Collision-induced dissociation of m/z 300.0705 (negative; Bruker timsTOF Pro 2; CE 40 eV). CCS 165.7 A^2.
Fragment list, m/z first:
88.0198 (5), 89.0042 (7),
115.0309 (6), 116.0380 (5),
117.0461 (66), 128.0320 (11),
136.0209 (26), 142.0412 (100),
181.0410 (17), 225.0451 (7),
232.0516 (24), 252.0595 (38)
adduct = [M-H]-
formula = C14H9F2N5O
groups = amide, benzene ring, aryl fluoride
smiles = O=C(Nc1ccc(F)cc1F)c1ccc(-n2cnnn2)cc1
name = N-(2,4-difluorophenyl)-4-(1H-1,2,3,4-tetrazol-1-yl)benzamide
